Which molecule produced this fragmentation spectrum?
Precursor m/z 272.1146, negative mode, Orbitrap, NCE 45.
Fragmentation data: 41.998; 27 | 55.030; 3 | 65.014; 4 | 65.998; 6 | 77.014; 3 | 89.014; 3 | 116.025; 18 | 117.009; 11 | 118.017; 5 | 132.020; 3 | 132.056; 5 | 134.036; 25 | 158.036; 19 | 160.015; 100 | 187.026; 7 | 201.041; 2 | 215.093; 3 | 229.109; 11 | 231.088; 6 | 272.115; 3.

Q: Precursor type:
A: [M-H]-
Q: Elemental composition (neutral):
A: C13H15N5O2
Q: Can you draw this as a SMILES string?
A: Cc1noc(-c2ccc(NC(=O)N3CCCC3)cn2)n1
